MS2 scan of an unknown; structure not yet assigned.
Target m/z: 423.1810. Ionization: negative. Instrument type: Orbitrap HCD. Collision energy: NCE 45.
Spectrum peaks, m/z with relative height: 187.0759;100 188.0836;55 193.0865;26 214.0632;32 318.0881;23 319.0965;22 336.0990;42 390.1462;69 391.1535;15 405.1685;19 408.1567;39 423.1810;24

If [M-H]- is correct, the neutral compound is 423.1810 + 1.0073 = 424.1883 Da.
Exam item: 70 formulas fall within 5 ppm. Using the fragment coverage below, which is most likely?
C23H30F2O3S -0.2 ppm, 100%
C25H28O6 -0.7 ppm, 100%
C19H29N4O5P +1.7 ppm, 95%
Parsimony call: C25H28O6 (-0.7 ppm, RDBE 12) beats C23H30F2O3S, which covers the fragments equally but needs more heteroatom kinds.
My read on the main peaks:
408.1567 C24H24O6-, loss of a methyl radical (CH3)
390.1462 C24H22O5-, loss of CH5O
336.0990 C20H16O5-, loss of C5H11O
214.0632 C13H10O3-, loss of C12H17O3
193.0865 C11H13O3-, loss of C14H14O3
188.0836 C12H12O2-, loss of C13H15O4
187.0759 C12H11O2-, loss of C13H16O4
Cleaved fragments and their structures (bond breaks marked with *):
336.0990 *Oc1cc(O)c(C(=O)Cc2ccc3c(c2OC)C=CC(C)(C)O3)cc1*
193.0865 *c1cc2c(cc1O)OC(C)(C)C(O)C2
188.0836 *c1ccc2c(c1OC)C=CC(C)(C)O2
187.0759 *c1ccc2c(c1OC)C=CC(C)(C)O2
Molecule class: Phenylpropanoids and polyketides > Stilbenes
The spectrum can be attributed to Dihydromunduletone, C25H28O6, COc1c(CC(=O)c2cc3c(cc2O)OC(C)(C)C(O)C3)ccc2c1C=CC(C)(C)O2.
